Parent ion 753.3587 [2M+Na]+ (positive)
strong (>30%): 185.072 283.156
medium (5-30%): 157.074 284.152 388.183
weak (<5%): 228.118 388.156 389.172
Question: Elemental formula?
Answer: C20H23N5O2
Question: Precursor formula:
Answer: C40H46N10NaO4+
Question: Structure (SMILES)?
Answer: Cc1cc(CN2CCN(C(=O)c3cnn(-c4ccccc4C)c3)CC2)no1
Question: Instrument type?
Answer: Bruker timsTOF Pro 2
Question: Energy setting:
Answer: 60 eV
Question: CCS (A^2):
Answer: 274.8
